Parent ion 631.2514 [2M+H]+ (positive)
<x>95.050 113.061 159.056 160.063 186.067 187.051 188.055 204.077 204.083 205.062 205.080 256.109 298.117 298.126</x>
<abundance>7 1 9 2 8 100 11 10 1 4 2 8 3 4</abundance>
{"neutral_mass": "315.1219", "formula": "C16H17N3O4", "smiles": "O=C(O)CC1(NC(=O)c2cccc(-n3cc[nH]c3=O)c2)CCC1", "instrument": "Bruker timsTOF Pro 2", "collision_energy": "60 eV", "ccs": "233.5"}
